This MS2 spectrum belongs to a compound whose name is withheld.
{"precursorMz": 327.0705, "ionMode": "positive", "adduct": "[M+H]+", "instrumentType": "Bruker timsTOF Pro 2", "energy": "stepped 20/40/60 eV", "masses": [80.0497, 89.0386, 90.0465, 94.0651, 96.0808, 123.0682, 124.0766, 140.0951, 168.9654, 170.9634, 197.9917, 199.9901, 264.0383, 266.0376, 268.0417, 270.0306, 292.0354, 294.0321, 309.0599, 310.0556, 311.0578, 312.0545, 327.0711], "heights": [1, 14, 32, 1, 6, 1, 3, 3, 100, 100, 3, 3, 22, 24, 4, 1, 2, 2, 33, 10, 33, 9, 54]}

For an [M+H]+ ion, the uncharged species has mass 327.0705 - 1.0073 = 326.0632 Da.
Elemental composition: C14H19BrN2O2, +0.7 ppm, RDBE 6.
Peak-by-peak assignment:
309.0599 C14H18BrN2O+, loss of water (H2O)
264.0383 C13H15BrN+, loss of CH5NO2
168.9654 C7H6Br+, loss of C7H14N2O2
90.0465 C7H6+, loss of C7H14BrN2O2
89.0386 C7H5+, loss of C7H15BrN2O2
Bond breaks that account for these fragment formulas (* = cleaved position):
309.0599 *C1(CC(N)=O)CCCN(Cc2cccc(Br)c2)C1
264.0383 *CC1(*)CCCN(Cc2cccc(Br)c2)C1
168.9654 *Cc1cccc(Br)c1
90.0465 *Cc1cccc(*)c1
Output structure NC(=O)CC1(O)CCCN(Cc2cccc(Br)c2)C1, formula C14H19BrN2O2.
Positional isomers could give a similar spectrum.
